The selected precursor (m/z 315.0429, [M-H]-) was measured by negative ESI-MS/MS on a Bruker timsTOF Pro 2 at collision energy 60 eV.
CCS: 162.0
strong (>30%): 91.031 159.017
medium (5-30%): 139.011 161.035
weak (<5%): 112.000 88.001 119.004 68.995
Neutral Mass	316.0493
Precursor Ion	C13H10F3N2O2S-
Fragments	159.017 C6H2F3N2-, 139.011 C6HF2N2-, 91.031 C5H3N2-
Formula	C13H11F3N2O2S
Rdbe	8
Groups	sulfonamide; benzene ring; pyridine; trifluoromethyl
Smiles	O=S(=O)(Cc1ccccc1)Nc1cccc(C(F)(F)F)n1
